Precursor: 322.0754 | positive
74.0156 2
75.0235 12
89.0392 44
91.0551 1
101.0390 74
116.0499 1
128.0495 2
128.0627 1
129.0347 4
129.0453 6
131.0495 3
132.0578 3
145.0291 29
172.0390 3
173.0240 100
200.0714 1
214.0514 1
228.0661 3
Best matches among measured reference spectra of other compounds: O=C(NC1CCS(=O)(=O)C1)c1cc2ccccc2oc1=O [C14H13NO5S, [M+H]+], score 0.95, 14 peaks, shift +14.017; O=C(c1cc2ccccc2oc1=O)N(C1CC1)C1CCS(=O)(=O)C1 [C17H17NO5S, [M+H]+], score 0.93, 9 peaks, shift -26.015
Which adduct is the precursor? [M+H]+
What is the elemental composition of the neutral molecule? C15H15NO5S
Assign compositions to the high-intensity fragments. 228.0661 C13H10NO3+, 173.0240 C10H5O3+, 145.0291 C9H5O2+, 131.0495 C9H7O+, 129.0347 C9H5O+, 101.0390 C8H5+
Structure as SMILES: CC1(NC(=O)c2cc3ccccc3oc2=O)CCS(=O)(=O)C1
Instrument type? Bruker timsTOF Pro 2
Which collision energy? 60 eV
